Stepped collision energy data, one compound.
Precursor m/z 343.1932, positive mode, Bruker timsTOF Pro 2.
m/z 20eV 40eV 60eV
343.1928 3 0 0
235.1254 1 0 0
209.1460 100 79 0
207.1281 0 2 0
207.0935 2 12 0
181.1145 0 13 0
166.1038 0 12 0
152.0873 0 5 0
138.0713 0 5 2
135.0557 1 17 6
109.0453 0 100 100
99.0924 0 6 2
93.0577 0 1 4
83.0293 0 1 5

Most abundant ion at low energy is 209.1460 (C12H18FN2+); at high energy it is 109.0453 (C7H6F+).
{"adduct": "[M+H]+", "fragments": "209.1460 C12H18FN2+; 207.0935 C11H12FN2O+; 181.1145 C10H14FN2+; 166.1038 C10H13FN+; 135.0557 C7H7N2O+; 109.0453 C7H6F+", "formula": "C19H23FN4O", "smiles": "O=C(NCc1cccnc1)N1CCCN(Cc2ccccc2F)CC1"}
